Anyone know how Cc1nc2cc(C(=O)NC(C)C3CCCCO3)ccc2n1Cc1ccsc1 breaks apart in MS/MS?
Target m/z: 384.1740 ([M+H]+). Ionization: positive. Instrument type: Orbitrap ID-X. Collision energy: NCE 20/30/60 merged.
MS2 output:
# +++ 30-100%
97.011
# ++ 5-30%
159.055, 229.080, 255.059, 384.174
# + 0-5%
53.038, 132.081
